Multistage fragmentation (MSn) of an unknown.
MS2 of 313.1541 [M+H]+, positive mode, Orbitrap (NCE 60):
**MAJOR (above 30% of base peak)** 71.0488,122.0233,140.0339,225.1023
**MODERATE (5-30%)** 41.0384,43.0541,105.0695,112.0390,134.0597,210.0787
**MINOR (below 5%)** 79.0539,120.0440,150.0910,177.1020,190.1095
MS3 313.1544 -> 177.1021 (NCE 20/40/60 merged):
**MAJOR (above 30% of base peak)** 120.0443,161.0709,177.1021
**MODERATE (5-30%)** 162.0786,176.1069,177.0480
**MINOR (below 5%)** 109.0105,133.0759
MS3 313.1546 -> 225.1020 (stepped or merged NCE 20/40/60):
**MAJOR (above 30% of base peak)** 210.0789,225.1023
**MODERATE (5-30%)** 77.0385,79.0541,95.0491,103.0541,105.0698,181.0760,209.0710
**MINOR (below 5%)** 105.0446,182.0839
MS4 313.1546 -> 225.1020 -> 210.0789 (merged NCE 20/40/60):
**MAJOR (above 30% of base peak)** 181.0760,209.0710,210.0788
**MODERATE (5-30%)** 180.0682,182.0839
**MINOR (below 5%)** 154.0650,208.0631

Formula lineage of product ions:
C18H21N2O3+ -(C4H8O2)-> C14H13N2O+ -(CH3)-> C13H10N2O+
Formula	C18H20N2O3
Smiles	Cc1ccc(NC(=O)c2cccnc2OC2CCOC2)cc1C
